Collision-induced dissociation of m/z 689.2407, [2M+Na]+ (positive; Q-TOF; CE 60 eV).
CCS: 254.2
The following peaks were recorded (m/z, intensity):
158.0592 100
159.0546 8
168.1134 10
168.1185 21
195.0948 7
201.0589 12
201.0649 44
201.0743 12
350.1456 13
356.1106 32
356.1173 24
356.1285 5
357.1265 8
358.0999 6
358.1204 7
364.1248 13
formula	C17H20ClN3O2
precursor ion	C34H40Cl2N6NaO4+
fragments	168.1134 C8H14N3O+; 158.0592 C10H8NO+
rdbe	9
groups	urea, benzene ring, pyridine, aryl chloride
smiles	Cc1cc(C)c(CNC(=O)N(C)Cc2ccccc2Cl)c(=O)[nH]1
name	3-[(2-chlorophenyl)methyl]-1-[(4,6-dimethyl-2-oxo-1,2-dihydropyridin-3-yl)methyl]-3-methylurea
